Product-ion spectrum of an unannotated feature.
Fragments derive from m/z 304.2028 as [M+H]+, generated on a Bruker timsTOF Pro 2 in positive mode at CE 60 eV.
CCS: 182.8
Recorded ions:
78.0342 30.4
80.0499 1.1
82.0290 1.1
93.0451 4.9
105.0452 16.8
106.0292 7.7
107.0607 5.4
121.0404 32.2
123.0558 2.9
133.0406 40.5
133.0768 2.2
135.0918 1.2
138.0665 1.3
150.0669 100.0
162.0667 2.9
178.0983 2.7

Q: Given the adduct [M+H]+, what is the neutral mass? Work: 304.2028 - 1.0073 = 303.1955 Da.
Note: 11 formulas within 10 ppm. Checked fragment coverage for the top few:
C10H25N9S +0.5 ppm, 17%
C17H25N3O2 +2.8 ppm, 100%
C12H26ClN7 +5.6 ppm, 75%
C10H22FN9O +7.9 ppm, 19%
C12H23F2N7 -9.2 ppm, 17%
Record: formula C17H25N3O2; mass accuracy +2.8 ppm; RDBE 7; chosen by fragment support.
MS2 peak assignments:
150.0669 C7H8N3O+, loss of C10H18O
133.0406 C7H5N2O+, loss of C10H21NO
121.0404 C6H5N2O+, loss of C11H21NO
105.0452 C6H5N2+, loss of C11H21NO2
78.0342 C5H4N+, loss of C12H22N2O2
Structural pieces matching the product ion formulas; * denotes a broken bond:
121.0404 *NC(=O)c1ccc(*)nc1
78.0342 *c1ccc(*)nc1
Match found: C17H25N3O2 / COCC1(NC(=O)c2ccc(N3CCC3)nc2)CCCCC1
